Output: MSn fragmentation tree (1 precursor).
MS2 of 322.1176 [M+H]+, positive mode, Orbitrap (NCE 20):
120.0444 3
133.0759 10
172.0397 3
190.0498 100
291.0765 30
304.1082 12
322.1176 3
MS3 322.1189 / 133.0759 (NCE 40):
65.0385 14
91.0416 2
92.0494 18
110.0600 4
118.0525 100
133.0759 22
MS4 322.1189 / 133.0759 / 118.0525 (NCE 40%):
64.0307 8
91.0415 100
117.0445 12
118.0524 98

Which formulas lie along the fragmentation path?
C18H16N3O3+, minus C10H7NO3 gives C8H9N2+, minus CH3 gives C7H6N2+
- Which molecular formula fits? C18H15N3O3
- Annotated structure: CNC(=O)c1cccc(NC(=O)c2cc3ccccc3[nH]c2=O)c1
